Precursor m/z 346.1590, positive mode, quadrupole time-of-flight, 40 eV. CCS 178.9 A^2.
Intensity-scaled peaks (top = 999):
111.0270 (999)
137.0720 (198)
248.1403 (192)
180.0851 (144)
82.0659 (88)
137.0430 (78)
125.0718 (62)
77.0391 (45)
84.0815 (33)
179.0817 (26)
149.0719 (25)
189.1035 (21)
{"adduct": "[M+H]+", "neutral_mass": "345.1511", "precursor_ion": "C18H24N3O2S+", "fragments": "248.1403 C13H18N3O2+, 137.0720 C7H9N2O+, 111.0270 C6H7S+", "formula": "C18H23N3O2S", "smiles": "CC(=O)NCc1cc(OC2CCN(CCc3cccs3)C2)ccn1", "name": "N-{[4-({1-[2-(thiophen-2-yl)ethyl]pyrrolidin-3-yl}oxy)pyridin-2-yl]methyl}acetamide"}
